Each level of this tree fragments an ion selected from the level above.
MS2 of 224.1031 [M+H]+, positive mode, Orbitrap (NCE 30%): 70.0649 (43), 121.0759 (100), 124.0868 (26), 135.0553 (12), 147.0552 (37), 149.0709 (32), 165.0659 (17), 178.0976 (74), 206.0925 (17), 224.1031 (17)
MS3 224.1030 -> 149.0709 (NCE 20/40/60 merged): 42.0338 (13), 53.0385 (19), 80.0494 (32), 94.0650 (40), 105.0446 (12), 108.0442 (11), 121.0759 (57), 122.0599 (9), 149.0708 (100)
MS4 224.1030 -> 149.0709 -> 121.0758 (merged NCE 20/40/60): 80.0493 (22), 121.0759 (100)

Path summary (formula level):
C10H14N3O3+ -(C2H5NO2)-> C8H9N2O+ -(CO)-> C7H9N2+
FORMULA: C10H13N3O3
NAME: 1-methyl-2-(1-methyl-1H-pyrazol-4-yl)-5-oxopyrrolidine-3-carboxylic acid
SMILES: CN1C(=O)CC(C(=O)O)C1c1cnn(C)c1
